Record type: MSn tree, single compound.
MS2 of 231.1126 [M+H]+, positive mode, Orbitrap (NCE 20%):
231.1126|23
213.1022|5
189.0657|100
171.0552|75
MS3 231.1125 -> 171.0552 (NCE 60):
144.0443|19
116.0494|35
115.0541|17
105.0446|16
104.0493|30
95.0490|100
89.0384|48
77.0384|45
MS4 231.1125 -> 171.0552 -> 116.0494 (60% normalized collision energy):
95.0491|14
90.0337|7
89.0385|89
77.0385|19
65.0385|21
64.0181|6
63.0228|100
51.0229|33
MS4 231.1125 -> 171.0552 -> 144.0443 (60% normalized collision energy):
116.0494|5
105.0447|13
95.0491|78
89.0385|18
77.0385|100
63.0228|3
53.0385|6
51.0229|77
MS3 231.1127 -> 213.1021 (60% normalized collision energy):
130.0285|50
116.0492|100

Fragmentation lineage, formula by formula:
C13H15N2O2+ -(C3H8O)-> C10H7N2O+ -(C2HNO)-> C8H6N+
C13H15N2O2+ -(C3H8O)-> C10H7N2O+ -(CHN)-> C9H6NO+
C13H15N2O2+ -(H2O)-> C13H13N2O+
Formula	C13H14N2O2
Smiles	CC(C)n1ncc(C(=O)O)c1-c1ccccc1
